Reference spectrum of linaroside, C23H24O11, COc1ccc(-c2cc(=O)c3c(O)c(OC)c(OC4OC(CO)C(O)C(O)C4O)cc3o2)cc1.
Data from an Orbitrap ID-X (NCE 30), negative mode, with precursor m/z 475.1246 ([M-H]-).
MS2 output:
Product m/z	RelativeIntensity
297.0403	206
298.0485	123
313.0717	1000
460.1032	23
